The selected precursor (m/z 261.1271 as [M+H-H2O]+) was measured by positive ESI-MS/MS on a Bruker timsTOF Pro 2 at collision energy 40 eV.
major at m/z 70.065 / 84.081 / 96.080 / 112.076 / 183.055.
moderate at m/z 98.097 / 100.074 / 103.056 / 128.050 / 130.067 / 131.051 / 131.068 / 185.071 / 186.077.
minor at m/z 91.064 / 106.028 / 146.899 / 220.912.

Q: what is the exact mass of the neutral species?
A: 278.1300
Q: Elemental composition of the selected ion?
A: C11H21N2O3S+
Q: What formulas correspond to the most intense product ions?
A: 112.076 C6H10NO+, 96.080 C6H10N+, 70.065 C4H8N+
Q: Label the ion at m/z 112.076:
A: C6H10NO+
Q: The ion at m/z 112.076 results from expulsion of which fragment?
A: C5H11NO2S
Q: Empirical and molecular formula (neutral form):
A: C11H22N2O4S
Q: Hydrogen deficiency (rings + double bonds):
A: 2
Q: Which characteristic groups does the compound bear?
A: alcohol; sulfonamide; morpholine
Q: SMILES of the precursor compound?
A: CC1CN(S(=O)(=O)NCC(O)C2CC2)CC(C)O1
